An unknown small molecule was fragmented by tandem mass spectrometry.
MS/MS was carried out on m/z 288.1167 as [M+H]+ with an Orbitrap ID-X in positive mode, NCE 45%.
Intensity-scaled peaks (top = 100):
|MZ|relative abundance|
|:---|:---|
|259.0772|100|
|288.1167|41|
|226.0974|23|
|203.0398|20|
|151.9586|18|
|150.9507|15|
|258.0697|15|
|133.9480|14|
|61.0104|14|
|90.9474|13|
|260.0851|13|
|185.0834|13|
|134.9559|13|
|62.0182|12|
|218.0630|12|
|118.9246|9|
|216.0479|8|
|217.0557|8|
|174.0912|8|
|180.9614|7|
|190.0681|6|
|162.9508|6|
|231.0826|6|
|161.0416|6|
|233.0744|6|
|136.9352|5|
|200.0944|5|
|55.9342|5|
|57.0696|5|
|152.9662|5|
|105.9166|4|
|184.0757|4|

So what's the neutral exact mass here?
287.1092
Parent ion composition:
C15H18N3OS+
Interpreted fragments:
260.0851 C13H14N3OS+, 259.0772 C13H13N3OS+, 258.0697 C13H12N3OS+
The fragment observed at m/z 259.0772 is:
C13H13N3OS+
What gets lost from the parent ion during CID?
C2H4 (ethylene) to 260.0851
State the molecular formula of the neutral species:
C15H17N3OS
double_bond_equivalents:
9
Substructures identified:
lactam; aniline nitrogen; benzene ring; thiazole
Any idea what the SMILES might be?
CCNc1nc(-c2ccc3c(c2)CC(=O)N3C)c(C)s1
